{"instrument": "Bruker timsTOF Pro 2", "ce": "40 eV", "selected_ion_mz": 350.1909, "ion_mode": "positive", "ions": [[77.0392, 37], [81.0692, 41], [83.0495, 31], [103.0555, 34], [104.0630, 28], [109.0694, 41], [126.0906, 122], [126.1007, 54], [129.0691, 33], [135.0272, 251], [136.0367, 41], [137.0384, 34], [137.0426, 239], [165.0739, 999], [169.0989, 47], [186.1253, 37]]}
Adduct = [M+H]+
Formula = C18H27N3O2S
Groups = amide; urea; thioether; benzene ring; piperidine
Smiles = CCSc1ccc(C(C)NC(=O)N2CCC(CC(N)=O)CC2)cc1
